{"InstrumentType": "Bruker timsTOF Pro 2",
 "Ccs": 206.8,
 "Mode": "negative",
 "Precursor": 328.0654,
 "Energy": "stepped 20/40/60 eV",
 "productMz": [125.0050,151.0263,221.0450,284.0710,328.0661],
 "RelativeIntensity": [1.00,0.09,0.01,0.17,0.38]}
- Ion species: [M-H]-
- Formula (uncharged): C17H15NO4S
- Give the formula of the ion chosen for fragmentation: C17H14NO4S-
- Fragment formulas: 284.0710 C16H14NO2S-; 125.0050 C6H5OS-
- So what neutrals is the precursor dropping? CO2 (carbon dioxide) to 284.0710
- What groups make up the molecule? carboxylic acid, amide, thioether, benzene ring
- Identified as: 4-{[(2,3-dihydro-1,4-benzoxathiin-2-yl)formamido]methyl}benzoic acid
- Inferred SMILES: O=C(O)c1ccc(CNC(=O)C2CSc3ccccc3O2)cc1
